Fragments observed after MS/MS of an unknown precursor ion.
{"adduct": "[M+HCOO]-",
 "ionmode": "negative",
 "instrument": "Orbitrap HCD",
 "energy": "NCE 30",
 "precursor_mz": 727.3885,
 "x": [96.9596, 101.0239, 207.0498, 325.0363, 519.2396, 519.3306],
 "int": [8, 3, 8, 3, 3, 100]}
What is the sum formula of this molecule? C36H58O12. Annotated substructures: ester, alcohol, glycoside. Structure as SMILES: C1(O)C(OC(=O)C23CCC(C)(C)C(O)C2C2=CCC4C5(C)CC(O)C(O)C(C)(CO)C5C(O)CC4(C)C2(C)CC3)OC(CO)C(O)C1O. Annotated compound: Combreglucoside. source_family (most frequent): Combretaceae.
